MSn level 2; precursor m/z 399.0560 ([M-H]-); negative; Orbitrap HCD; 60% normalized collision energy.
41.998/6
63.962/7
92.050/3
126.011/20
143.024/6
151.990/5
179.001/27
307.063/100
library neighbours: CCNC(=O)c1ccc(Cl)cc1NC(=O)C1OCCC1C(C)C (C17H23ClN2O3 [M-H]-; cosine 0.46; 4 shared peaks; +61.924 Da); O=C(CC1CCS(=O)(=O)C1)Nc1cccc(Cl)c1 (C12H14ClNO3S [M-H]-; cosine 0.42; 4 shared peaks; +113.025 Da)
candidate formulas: C11H23Cl2FN2O6S (-1.3 ppm), C20H17ClN2O3S (-3.9 ppm), C16H12F4N4O2S (+3.9 ppm), C10H22Cl2N2O10 (-4.7 ppm); 118 CHNOPSFCl formulas within 5 ppm
formula: C20H17ClN2O3S
groups: amide; aniline nitrogen; sulfonamide; benzene ring; aryl chloride
smiles: O=C(Nc1ccc(Cl)c(N2CCCS2(=O)=O)c1)c1cccc2ccccc12
